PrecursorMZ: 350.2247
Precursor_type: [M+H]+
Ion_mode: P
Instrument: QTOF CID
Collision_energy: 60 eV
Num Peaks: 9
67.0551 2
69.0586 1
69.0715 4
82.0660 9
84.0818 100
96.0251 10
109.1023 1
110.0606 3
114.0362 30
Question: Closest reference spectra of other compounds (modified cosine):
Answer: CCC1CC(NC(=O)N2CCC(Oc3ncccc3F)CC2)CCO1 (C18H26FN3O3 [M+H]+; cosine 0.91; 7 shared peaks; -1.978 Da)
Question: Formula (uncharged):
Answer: C19H28FN3O2
Question: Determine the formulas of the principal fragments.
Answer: 114.0362 C5H5FNO+; 96.0251 C5H3FN+; 84.0818 C5H10N+
Question: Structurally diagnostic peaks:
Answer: 84.0818 = tetrahydropyridinium (piperidine type)
Question: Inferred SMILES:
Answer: CC1CCCC(CNC(=O)N2CCC(Oc3ncccc3F)CC2)C1
